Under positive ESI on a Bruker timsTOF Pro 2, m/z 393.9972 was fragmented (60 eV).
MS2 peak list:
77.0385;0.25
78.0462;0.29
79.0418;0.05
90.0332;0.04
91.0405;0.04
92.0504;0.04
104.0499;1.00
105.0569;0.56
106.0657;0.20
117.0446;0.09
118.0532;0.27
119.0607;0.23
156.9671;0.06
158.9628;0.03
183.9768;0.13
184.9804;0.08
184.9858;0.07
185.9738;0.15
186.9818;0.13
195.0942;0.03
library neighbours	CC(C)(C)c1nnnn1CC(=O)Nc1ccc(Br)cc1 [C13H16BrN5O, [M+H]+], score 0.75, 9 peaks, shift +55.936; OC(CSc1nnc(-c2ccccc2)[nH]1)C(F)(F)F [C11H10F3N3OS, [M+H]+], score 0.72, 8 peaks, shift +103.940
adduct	[M+H]+
neutral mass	392.9895
formula	C14H12BrN5O2S
fragments	105.0569 C7H7N+; 104.0499 C7H6N+; 78.0462 C6H6+
diagnostic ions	77.0385 = phenyl
smiles	Cc1cc(NS(=O)(=O)c2cccc(-n3cnnn3)c2)ccc1Br
